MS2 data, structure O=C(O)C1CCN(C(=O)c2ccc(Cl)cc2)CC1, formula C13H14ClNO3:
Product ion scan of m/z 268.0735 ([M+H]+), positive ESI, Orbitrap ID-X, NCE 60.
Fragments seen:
strong (>30%): 129.0102 138.9946 139.0057
weak (<5%): 75.0229 93.0335 110.9998 111.0439
